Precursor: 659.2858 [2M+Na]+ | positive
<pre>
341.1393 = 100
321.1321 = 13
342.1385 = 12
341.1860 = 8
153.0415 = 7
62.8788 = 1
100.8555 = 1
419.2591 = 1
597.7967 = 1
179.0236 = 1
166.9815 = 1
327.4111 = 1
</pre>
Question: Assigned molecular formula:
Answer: C16H19FN4O2
Question: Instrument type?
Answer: Bruker timsTOF Pro 2
Question: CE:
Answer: 60 eV
Question: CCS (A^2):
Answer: 236.1
